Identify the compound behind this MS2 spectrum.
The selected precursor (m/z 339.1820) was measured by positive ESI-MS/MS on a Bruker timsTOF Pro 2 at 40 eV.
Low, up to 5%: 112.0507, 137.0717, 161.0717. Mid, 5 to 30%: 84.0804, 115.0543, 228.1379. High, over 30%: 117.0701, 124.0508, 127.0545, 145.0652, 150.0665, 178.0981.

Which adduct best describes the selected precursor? [M+H]+. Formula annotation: C19H22N4O2. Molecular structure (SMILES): O=C(NC1CCCN(c2ncc[nH]c2=O)C1)C1CC1c1ccccc1.
